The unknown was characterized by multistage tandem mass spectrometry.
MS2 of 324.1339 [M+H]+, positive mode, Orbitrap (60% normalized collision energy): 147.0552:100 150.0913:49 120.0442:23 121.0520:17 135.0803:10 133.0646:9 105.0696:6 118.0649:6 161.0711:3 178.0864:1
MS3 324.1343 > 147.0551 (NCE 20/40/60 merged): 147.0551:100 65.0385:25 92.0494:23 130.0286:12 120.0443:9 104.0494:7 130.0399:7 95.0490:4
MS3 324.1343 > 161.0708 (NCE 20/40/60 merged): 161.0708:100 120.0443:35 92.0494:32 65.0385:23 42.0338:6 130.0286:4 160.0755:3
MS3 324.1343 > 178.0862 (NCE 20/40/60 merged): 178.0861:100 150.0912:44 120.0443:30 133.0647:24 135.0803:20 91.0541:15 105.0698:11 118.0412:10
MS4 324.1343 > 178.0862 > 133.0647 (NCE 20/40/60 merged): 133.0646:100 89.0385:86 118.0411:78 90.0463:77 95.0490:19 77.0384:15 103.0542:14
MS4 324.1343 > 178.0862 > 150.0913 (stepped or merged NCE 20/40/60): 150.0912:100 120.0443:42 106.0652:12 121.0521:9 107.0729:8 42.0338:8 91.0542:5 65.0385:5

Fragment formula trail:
C18H18N3O3+ -(C10H11NO2)-> C8H7N2O+
C18H18N3O3+ -(C9H9NO2)-> C9H9N2O+
C18H18N3O3+ -(C8H6N2O)-> C10H12NO2+ -(CH3NO)-> C9H9O+
C18H18N3O3+ -(C8H6N2O)-> C10H12NO2+ -(CO)-> C9H12NO+
Formula: C18H17N3O3
Smiles: COc1ccccc1NC(=O)C(C)n1cnc2ccccc2c1=O
Name: N-(2-methoxyphenyl)-2-(4-oxoquinazolin-3(4H)-yl)propanamide
